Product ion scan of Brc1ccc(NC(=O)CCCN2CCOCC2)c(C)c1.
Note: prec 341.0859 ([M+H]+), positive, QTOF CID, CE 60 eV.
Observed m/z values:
s (>30%): 183.9764 [C7H7BrN+] | m (5-30%): 105.0580 [C7H7N+]; 168.9655 [C7H6Br+]; 211.9714 [C8H7BrNO+] | w (<5%): 89.0387 [C7H5+]; 90.0470 [C7H6+]; 104.0502 [C7H6N+]; 107.0735 [C7H9N+]
CCS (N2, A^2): 175.9
